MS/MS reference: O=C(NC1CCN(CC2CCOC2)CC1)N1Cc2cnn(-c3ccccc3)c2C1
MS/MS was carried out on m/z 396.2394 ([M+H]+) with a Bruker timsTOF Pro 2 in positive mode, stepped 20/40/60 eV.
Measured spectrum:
98.0970 379 = C6H12N+, 139.0870 190 = C7H11N2O+, 142.0653 36 = C10H8N+, 157.0762 58 = C10H9N2+, 169.0764 123 = C11H9N2+, 211.1445 683 = C11H19N2O2+, 212.0823 149 = C12H10N3O+, 396.2403 999 = C22H30N5O2+
CCS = 205.4
